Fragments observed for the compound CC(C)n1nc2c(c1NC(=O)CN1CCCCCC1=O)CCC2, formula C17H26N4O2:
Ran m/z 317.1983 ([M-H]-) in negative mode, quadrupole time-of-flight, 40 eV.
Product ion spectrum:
m/z (Th);int;assignment
122.073;100;C6H8N3-
317.199;36;C17H25N4O2-
275.151;34;C14H19N4O2-
148.051;15;C7H6N3O-
164.119;14;C9H14N3-
221.141;11;C11H17N4O-
179.094;7;C8H11N4O-
Collision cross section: 185.4
